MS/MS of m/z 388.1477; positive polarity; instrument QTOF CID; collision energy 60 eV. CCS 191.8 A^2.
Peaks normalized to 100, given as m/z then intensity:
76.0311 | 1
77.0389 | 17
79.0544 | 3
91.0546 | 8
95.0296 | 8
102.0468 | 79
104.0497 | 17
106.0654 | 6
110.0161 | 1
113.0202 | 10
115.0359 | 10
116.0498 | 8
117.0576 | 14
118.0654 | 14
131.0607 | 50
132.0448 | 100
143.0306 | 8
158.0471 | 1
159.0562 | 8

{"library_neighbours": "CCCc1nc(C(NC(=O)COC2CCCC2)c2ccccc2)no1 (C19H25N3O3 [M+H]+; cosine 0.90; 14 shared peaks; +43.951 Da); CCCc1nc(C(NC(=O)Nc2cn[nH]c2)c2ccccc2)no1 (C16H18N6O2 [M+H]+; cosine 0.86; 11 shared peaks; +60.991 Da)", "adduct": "[M+H]+", "candidate_formulas": "C20H19F2N3O3 (+2.5 ppm), C14H21N5O8 (+3.6 ppm), C20H19F6N (-4.5 ppm), C19H27Cl2NO3 (+9.4 ppm); 110 CHNOPSFCl formulas within 10 ppm", "formula": "C20H19F2N3O3", "diagnostic_ions": "91.0546 = benzyl/tropylium, 77.0389 = phenyl", "rdbe": "12", "smiles": "C(NC(=O)COc1ccc(F)cc1F)(c1ccccc1)c1noc(CCC)n1"}
